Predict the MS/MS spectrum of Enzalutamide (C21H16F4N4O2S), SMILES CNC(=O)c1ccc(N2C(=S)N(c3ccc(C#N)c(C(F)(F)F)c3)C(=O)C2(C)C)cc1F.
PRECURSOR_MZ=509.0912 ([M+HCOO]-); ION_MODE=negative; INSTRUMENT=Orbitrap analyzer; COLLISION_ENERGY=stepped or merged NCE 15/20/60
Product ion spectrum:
44.9980 100
100.0192 6 C7H2N-
120.0255 6 C7H3FN-
143.0377 7
151.9975 7 C7H3FNS-
158.0611 36 C10H8NO-
184.0237 3
185.0335 2 C8H4F3N2-
196.0772 5
210.0277 2
237.1037 17
253.0586 35
279.0541 4
336.0751 65
364.1063 13
406.0632 3
424.0732 31
463.0842 53 C21H15F4N4O2S-
465.0996 22 C21H17F4N4O2S-
509.0893 10
